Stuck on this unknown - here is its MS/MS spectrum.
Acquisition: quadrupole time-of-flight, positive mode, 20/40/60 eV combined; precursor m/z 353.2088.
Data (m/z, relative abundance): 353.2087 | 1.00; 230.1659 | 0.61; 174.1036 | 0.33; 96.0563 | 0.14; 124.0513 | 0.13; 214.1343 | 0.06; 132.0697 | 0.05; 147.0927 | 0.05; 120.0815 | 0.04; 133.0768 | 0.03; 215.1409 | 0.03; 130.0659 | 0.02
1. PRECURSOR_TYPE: [M+H]+
2. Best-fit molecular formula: C19H24N6O
3. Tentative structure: Cc1cccc(-n2nc(C(C)(C)C)cc2NC(=O)CCc2nnc[nH]2)c1
